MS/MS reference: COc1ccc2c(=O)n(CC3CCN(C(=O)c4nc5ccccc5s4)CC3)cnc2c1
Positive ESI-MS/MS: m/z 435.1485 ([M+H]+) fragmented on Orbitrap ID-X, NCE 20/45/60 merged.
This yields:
Big peaks, over 30%: 180.011 259.090 435.148 | Mid-size peaks, 5 to 30%: 81.070 177.066 191.027 | Small peaks, up to 5%: 79.054 134.006 150.055 152.016 162.001 162.055 179.028
